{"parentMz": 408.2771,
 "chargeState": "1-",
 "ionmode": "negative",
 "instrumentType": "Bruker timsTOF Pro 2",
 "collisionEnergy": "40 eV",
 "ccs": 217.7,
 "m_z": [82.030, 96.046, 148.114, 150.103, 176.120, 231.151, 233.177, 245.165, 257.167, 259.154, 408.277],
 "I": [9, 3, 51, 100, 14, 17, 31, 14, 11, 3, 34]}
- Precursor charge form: [M-H]-
- Identify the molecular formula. C24H35N5O
- Formula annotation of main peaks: 233.177 C13H21N4-, 150.103 C8H12N3-, 148.114 C10H14N-
- Tentative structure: Cc1cc(N2CCN(CC(=O)Nc3c(C)cccc3C(C)C)CC2)nc(C(C)C)n1
- Which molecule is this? 2-{4-[6-methyl-2-(propan-2-yl)pyrimidin-4-yl]piperazin-1-yl}-N-[2-methyl-6-(propan-2-yl)phenyl]acetamide
